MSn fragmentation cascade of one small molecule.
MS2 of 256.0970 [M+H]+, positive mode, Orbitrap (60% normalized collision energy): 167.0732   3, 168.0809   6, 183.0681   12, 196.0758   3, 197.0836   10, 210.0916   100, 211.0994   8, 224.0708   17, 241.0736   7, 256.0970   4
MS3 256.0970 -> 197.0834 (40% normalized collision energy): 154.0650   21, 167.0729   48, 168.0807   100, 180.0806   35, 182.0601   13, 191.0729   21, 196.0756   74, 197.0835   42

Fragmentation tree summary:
C15H14NO3+ -(C2H3O2)-> C13H11NO+
1. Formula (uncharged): C15H13NO3
2. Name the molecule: pranoprofen
3. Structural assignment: CC(C(=O)O)c1ccc2c(c1)Cc1cccnc1O2
